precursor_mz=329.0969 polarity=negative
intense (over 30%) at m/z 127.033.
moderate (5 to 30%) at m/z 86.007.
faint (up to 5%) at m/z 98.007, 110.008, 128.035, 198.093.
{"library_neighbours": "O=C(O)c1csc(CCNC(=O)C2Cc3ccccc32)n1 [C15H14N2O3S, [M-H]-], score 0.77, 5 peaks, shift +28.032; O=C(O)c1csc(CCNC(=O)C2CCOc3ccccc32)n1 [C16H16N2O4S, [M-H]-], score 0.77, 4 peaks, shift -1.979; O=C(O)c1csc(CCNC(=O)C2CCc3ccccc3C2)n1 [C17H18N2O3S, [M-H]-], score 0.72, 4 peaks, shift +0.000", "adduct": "[M-H]-", "formula": "C17H18N2O3S", "precursor_ion": "C17H17N2O3S-", "smiles": "O=C(O)c1csc(CCNC(=O)C2CCCc3ccccc32)n1", "name": "2-{2-[(1,2,3,4-tetrahydronaphthalen-1-yl)formamido]ethyl}-1,3-thiazole-4-carboxylic acid", "instrument": "Bruker timsTOF Pro 2", "collision_energy": "40 eV", "ccs": "177.0"}
